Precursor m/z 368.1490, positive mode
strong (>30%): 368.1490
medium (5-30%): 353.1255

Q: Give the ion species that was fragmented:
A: [M+H]+
Q: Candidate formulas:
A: C21H21NO5 (-0.7 ppm), C12H23FN5O5P (-1.0 ppm), C9H21F4N7O2S (+1.0 ppm), C16H30ClNO2S2 (+2.9 ppm), C10H24ClF2N5O5 (-4.6 ppm); 40 CHNOPSFCl formulas within 5 ppm
Q: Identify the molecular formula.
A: C21H21NO5
Q: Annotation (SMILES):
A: COc1cc2c(cc1OC)-c1cc3ccc(OC)c(OC)c3c(=O)n1CC2
Q: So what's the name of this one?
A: Oxypalmatine
Q: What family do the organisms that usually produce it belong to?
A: Menispermaceae
Q: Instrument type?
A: Orbitrap ID-X
Q: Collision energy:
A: NCE 20%
